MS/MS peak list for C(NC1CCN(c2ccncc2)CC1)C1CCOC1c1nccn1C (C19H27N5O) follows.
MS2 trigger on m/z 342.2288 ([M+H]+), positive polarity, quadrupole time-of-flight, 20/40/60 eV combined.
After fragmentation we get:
78.034 (5), 80.050 (2), 105.045 (13), 107.060 (14), 119.061 (2), 122.084 (8), 123.091 (10), 133.077 (26), 135.092 (7), 153.102 (38), 159.091 (3), 161.108 (18), 176.121 (3), 190.134 (14), 193.145 (10), 342.229 (100)
CCS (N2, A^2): 184.9
